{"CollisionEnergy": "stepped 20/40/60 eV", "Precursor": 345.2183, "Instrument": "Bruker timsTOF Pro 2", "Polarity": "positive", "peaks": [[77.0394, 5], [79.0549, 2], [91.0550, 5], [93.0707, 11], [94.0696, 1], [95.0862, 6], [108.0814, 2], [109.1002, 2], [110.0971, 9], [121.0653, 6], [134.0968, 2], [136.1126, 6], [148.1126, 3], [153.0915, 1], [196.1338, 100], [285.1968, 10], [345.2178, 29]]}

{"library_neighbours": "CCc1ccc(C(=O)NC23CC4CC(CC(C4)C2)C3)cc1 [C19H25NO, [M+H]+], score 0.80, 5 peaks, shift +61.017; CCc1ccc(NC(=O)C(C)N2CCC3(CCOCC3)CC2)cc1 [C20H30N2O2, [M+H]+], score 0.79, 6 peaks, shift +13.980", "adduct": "[M+H]+", "candidate_formulas": "C20H28N2O3 (+3.0 ppm), C14H30F2N2O5 (-3.6 ppm), C15H26F2N6O (-7.5 ppm); 26 CHNOPSFCl formulas within 10 ppm", "formula": "C20H28N2O3", "fragments": "285.1968 C18H25N2O+, 196.1338 C11H18NO2+, 121.0653 C8H9O+, 110.0971 C7H12N+, 93.0707 C7H9+", "diagnostic_ions": "77.0394 = phenyl", "rdbe": "8", "smiles": "COC(=O)C1N(C(C)C(=O)Nc2c(C)cccc2C)CC12CCCC2", "name": "methyl 2-{1-[(2,6-dimethylphenyl)carbamoyl]ethyl}-2-azaspiro[3.4]octane-1-carboxylate"}
